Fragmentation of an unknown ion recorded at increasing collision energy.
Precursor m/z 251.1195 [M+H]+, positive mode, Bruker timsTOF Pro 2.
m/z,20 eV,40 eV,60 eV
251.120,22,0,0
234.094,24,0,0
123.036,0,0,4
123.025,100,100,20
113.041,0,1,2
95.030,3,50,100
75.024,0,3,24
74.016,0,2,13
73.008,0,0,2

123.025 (C7H4FO+) rules the low-energy spectrum, and 95.030 (C6H4F+) rules the high-energy one.
Fragments: 234.094 C13H13FNO2+; 123.025 C7H4FO+; 95.030 C6H4F+
Formula: C13H15FN2O2
Smiles: CC1CN(C(=O)c2ccc(F)cc2)CC1C(N)=O
Name: (3S,4S)-1-(4-fluorobenzoyl)-4-methylpyrrolidine-3-carboxamide
